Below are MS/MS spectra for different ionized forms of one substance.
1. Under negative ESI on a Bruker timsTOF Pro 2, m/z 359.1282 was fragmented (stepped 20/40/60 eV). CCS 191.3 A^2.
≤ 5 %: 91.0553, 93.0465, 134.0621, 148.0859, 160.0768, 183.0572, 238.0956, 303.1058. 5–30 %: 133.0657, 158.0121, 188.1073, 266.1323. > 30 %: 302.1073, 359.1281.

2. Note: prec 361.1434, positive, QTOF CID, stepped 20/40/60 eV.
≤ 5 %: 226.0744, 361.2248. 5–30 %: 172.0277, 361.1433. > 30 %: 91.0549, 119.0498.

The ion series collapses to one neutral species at 360.1355 from 359.1282 as [M-H]-; 360.1361 from 361.1434 as [M+H]+.
Formula: C18H21ClN4O2
Fragments: from the [M+H]+ precursor, 172.0277 C6H7ClN3O+, 119.0498 C8H7O+, 91.0549 C7H7+
Smiles: c1(C)ccccc1C(=O)NC1CCN(c2cnn(C)c(=O)c2Cl)CC1
